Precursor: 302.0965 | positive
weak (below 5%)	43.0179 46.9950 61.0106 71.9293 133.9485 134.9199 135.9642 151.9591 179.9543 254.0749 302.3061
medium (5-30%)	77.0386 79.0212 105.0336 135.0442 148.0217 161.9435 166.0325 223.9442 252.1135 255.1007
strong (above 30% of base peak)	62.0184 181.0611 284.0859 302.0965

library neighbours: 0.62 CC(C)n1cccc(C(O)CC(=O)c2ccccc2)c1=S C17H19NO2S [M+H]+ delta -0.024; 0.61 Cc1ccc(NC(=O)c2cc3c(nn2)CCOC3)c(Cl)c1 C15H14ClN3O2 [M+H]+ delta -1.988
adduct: [M+H]+
formula: C15H15N3O2S
diagnostic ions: 77.0386 = phenyl
smiles: CSc1ccccc1NC(=O)c1cc2c(nn1)CCOC2
instrument: Orbitrap ID-X
collision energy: NCE 30
